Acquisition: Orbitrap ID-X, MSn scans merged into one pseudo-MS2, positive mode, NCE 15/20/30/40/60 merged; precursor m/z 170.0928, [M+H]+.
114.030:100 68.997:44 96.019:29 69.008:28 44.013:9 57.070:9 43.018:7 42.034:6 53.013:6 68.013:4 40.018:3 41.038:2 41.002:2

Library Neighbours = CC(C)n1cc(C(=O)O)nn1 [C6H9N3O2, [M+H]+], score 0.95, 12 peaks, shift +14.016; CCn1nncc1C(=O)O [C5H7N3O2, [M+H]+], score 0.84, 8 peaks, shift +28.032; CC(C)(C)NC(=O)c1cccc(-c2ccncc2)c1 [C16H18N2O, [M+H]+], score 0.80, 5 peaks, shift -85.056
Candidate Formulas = C7H11N3O2 (+2.3 ppm), C4H12FN3O3 (-4.4 ppm)
Formula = C7H11N3O2
Neutral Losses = C4H8 (butene) to 114.030
Diagnostic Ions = 57.070 = butyl cation
Groups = carboxylic acid
Smiles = CC(C)(C)n1cc(C(=O)O)nn1
